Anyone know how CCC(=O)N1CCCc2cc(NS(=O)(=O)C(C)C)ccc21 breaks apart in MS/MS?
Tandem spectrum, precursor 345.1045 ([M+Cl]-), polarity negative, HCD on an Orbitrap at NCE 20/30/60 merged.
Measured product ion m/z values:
| m/e | Abund |
| :--- | :--- |
| 309.1279 | 100 |
| 202.1113 | 46 |
| 203.1190 | 24 |
| 173.0721 | 8 |
